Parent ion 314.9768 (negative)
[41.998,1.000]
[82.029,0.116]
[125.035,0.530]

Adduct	[M-H]-
Neutral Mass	315.9840
Formula	C12H10Cl2N2O2S
Fragments	125.035 C5H5N2O2-, 41.998 CNO-
Diagnostic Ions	41.998 = cyanate
Smiles	Clc1cc(CSCc2cc(=O)[nH]c(=O)[nH]2)ccc1Cl
Instrument	Orbitrap ID-X
Collision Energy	NCE 60
